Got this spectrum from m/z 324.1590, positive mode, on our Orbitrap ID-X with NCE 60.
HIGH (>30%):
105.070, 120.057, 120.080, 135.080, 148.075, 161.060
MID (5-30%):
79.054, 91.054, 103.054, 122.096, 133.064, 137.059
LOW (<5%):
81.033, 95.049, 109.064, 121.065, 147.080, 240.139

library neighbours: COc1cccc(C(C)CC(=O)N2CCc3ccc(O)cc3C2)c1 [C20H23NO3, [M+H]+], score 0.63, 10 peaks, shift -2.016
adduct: [M+H]+
formula: C20H21NO3
fragments: 135.080 C9H11O+; 120.080 C8H10N+; 120.057 C8H8O+
diagnostic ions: 91.054 = benzyl/tropylium
rdbe: 11
groups: imide, methoxy, benzene ring
smiles: COc1ccc(C2CC(=O)N(c3ccc(C)cc3C)C(=O)C2)cc1
